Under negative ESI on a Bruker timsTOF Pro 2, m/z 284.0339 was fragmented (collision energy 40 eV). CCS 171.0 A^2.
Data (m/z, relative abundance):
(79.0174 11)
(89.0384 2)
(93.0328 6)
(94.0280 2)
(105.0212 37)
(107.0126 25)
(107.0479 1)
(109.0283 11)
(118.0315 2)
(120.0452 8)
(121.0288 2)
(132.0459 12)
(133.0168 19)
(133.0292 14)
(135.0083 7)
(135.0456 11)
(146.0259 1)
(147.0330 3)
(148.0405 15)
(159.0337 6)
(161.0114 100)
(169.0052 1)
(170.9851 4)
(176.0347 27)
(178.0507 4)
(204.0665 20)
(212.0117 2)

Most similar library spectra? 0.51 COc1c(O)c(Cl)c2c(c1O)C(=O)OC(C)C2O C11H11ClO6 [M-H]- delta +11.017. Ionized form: [M-H]-. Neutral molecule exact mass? 285.0404. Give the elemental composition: C12H12ClNO5. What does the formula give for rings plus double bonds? 7. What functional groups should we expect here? carboxylic acid; amide; benzene ring; aryl chloride. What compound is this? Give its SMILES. CC(NC(=O)c1cc(Cl)c2c(c1)OCCO2)C(=O)O.
